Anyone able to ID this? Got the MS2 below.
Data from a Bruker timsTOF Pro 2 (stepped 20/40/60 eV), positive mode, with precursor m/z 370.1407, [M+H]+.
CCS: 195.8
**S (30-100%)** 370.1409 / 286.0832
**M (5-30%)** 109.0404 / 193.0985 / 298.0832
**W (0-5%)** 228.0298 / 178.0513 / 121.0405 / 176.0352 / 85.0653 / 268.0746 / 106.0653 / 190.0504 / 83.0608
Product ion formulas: 298.0832 C15H12N3O4+, 286.0832 C14H12N3O4+, 193.0985 C10H13N2O2+, 178.0513 C9H8NO3+, 109.0404 C5H5N2O+. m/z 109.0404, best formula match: C5H5N2O+. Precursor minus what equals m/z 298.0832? C4H8O. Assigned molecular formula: C19H19N3O5. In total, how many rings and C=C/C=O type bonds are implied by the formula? 12. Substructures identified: carboxylic acid, amide, benzene ring, furan, pyrazole. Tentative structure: C(=O)(Nc1ccc2oc(C(=O)O)cc2c1)c1cnn(C2CCOCC2)c1C.
